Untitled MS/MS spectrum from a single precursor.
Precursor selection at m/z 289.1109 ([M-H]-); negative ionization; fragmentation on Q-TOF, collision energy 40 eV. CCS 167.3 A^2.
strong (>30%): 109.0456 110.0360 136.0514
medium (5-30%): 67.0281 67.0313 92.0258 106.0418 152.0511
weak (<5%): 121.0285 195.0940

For [M-H]- the neutral molecule weighs 289.1109 + 1.0073 = 290.1182.
32 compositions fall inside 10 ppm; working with C14H15FN4O2 (+0.9 ppm; RDBE 9).
Key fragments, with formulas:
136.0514 C6H6N3O-, loss of C8H8FNO
110.0360 C4H4N3O-, loss of C10H10FNO
109.0456 C7H6F-, loss of C7H8N4O2
92.0258 C4H2N3-, loss of C10H12FNO2
Pieces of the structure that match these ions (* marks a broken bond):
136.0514 *CCNC(=O)c1ccn[nH]1
110.0360 *NC(=O)c1ccn[nH]1
109.0456 *c1ccc(F)cc1C
Which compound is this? 4-fluoro-2-methyl-N-{2-[(1H-pyrazol-5-yl)formamido]ethyl}benzamide, C14H15FN4O2, SMILES Cc1cc(F)ccc1C(=O)NCCNC(=O)c1ccn[nH]1.
